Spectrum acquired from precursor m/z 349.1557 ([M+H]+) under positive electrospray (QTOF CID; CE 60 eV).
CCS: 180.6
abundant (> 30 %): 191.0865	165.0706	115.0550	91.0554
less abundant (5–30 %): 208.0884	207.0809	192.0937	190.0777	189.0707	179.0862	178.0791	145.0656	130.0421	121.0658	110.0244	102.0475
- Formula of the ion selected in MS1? C21H21N2O3+
- What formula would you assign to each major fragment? 191.0865 C15H11+; 165.0706 C13H9+; 115.0550 C9H7+; 110.0244 C5H4NO2+; 91.0554 C7H7+
- What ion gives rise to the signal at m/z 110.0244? C5H4NO2+
- Any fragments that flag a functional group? 121.0658 = methoxybenzyl; 91.0554 = benzyl/tropylium
- Candidate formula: C21H20N2O3
- Which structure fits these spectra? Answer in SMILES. C1c2cc(OC)ccc2CC(c2ccccc2)N1C(=O)c1ncoc1C
